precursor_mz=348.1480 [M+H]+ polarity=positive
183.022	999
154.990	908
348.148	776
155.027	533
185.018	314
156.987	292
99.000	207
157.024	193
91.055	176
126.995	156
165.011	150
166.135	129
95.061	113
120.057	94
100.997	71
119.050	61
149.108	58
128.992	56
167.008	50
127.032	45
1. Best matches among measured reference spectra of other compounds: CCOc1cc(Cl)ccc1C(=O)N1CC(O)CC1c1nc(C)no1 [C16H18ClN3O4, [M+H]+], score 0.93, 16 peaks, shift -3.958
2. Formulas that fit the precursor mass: C18H22ClN3O2 (+1.9 ppm), C8H20ClF2N9O2 (+3.1 ppm), C12H23F2NO8 (+4.5 ppm), C15H22FNO7 (+7.8 ppm); 66 CHNOPSFCl formulas within 10 ppm
3. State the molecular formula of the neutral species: C18H22ClN3O2
4. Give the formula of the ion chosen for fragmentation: C18H23ClN3O2+
5. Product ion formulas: 183.022 C9H8ClO2+, 155.027 C8H8ClO+, 154.990 C7H4ClO2+
6. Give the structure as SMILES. CCOc1cc(Cl)ccc1C(=O)N1CCC(Cc2cnn(C)c2)C1
7. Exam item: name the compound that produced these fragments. 4-{[1-(4-chloro-2-ethoxybenzoyl)pyrrolidin-3-yl]methyl}-1-methyl-1H-pyrazole
8. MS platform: Bruker timsTOF Pro 2
9. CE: 20/40/60 eV combined
10. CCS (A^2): 177.7
